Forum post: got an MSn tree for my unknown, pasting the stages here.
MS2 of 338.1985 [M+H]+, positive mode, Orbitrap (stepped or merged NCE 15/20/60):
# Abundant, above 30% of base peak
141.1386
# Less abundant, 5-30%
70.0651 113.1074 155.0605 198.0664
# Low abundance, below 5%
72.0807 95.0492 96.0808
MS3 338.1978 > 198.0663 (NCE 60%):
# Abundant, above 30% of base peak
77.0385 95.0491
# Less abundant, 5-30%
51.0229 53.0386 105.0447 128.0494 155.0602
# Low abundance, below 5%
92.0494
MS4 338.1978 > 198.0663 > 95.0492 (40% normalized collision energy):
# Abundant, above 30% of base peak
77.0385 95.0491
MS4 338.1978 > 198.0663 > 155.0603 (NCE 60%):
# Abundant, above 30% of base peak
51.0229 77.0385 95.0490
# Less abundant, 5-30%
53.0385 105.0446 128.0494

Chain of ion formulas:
C19H24N5O+ -(C8H16N2)-> C11H8N3O+ -(CHNO)-> C10H7N2+
{"formula": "C19H23N5O", "smiles": "O=C(Nc1ccc(-c2ccccc2)nn1)N1CCC(N2CCCC2)C1"}
